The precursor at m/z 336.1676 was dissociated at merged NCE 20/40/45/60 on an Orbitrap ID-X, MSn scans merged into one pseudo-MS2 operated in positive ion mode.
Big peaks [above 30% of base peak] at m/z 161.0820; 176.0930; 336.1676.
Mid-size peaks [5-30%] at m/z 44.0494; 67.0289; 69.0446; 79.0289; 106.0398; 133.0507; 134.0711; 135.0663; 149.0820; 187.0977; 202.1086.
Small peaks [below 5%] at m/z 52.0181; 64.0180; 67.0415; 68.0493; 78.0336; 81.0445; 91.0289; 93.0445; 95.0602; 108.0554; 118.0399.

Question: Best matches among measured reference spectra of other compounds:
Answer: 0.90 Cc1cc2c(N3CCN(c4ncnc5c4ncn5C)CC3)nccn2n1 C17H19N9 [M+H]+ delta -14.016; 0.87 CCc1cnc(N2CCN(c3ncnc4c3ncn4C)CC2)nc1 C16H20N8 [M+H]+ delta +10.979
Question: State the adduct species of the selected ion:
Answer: [M+H]+
Question: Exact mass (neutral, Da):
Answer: 335.1607
Question: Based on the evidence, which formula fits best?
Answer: C16H17N9
Question: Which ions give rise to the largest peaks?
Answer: 187.0977 C10H11N4+; 176.0930 C8H10N5+; 161.0820 C8H9N4+
Question: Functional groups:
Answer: piperazine; imidazole; pyrazole; pyrimidine
Question: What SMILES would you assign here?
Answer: Cn1cnc2c(N3CCN(c4ccn5nccc5n4)CC3)ncnc21
Question: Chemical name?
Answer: 9-methyl-6-(4-{pyrazolo[1,5-a]pyrimidin-5-yl}piperazin-1-yl)-9H-purine
